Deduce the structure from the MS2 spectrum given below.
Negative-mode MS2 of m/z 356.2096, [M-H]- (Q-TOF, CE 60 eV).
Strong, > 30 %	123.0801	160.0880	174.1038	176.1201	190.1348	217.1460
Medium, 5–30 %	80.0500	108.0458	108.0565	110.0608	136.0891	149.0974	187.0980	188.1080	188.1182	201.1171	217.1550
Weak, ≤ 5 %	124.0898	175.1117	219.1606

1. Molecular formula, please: C19H27N5O2
2. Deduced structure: CC(C)c1n[nH]c(C2CN(C(=O)C3(C#N)CCOCC3)CC2C2CC2)n1
